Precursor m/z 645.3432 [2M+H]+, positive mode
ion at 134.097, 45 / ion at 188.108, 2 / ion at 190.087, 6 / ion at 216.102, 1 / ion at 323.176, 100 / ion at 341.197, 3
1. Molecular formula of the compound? C20H22N2O2
2. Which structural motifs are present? amide, lactam, benzene ring
3. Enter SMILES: Cc1ccccc1NC(=O)C1CC(=O)N(c2cccc(C)c2C)C1
4. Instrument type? Bruker timsTOF Pro 2
5. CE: stepped 20/40/60 eV
6. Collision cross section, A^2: 259.7
